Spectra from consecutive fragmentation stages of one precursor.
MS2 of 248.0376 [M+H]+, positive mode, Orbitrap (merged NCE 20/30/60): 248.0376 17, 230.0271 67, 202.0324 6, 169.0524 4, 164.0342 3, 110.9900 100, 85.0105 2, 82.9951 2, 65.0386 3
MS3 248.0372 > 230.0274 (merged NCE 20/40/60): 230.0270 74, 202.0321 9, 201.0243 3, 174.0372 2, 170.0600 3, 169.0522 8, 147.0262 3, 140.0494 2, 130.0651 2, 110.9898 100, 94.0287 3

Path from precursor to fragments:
C12H10NO3S+ -(H2O)-> C12H8NO2S+
Formula: C12H9NO3S
Smiles: O=C(O)c1cccc(NC(=O)c2cccs2)c1
